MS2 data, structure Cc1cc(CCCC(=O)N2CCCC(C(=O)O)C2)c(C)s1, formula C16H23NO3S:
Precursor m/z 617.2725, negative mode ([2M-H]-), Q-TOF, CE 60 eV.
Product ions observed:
126.0938 ... 0.12
128.0718 ... 1.00
153.0739 ... 0.06
196.0796 ... 0.08
